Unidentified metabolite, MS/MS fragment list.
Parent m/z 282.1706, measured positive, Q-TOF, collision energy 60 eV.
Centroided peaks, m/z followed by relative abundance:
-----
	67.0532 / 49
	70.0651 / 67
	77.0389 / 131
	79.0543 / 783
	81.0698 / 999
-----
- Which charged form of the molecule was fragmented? [M+H]+
- What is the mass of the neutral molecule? 281.1627
- The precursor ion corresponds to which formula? C15H24NO4+
- Peak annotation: 81.0698 C6H9+, 79.0543 C6H7+, 77.0389 C6H5+
- Composition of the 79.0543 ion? C6H7+
- Assign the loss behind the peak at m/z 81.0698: C9H15NO4
- Elemental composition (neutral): C15H23NO4
- IHD? 5
- Structural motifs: carboxylic acid; amide
- Assigned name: 3-[1-(cyclohex-3-en-1-yl)-N-(oxan-4-yl)formamido]propanoic acid
- Predicted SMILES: O=C(O)CCN(C(=O)C1CC=CCC1)C1CCOCC1
